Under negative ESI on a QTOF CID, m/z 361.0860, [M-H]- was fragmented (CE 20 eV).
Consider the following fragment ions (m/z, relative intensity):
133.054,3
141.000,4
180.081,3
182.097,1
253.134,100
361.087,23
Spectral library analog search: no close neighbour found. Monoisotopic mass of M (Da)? 362.0936. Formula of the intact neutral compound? C17H18N2O5S. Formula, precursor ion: C17H17N2O5S-. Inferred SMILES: CNC(=O)c1ccc(S(=O)(=O)N(C)c2ccccc2C(=O)OC)cc1.
